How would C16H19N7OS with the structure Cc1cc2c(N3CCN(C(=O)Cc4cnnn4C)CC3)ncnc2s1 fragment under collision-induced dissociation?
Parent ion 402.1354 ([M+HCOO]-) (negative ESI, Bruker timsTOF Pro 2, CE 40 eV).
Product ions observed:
> 30 %:
233.0873 [C11H13N4S-]
5–30 %:
122.0359 [C5H4N3O-] 164.0292 [C7H6N3S-]
≤ 5 %:
96.0574 [C4H6N3-] 190.0443 [C9H8N3S-]
CCS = 195.0
